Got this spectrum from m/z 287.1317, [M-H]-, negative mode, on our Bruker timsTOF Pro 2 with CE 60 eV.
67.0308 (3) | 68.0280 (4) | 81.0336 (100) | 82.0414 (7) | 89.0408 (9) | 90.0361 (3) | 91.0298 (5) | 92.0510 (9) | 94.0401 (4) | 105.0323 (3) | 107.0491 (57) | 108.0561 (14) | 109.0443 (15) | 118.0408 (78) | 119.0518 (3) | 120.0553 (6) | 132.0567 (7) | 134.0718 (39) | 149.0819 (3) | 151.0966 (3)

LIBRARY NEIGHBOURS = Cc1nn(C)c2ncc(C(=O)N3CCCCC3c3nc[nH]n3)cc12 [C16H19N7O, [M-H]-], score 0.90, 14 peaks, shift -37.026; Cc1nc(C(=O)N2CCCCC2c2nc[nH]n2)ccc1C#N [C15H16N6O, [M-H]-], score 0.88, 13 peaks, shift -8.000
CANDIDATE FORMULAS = C15H17FN4O (+1.2 ppm), C18H16N4 (+5.1 ppm), C10H20N6O2S (+7.4 ppm), C17H20O4 (+9.8 ppm); 24 CHNOPSFCl formulas within 10 ppm
FORMULA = C15H17FN4O
SMILES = Cc1cc(F)ccc1C(=O)N1CCCCC1c1nc[nH]n1
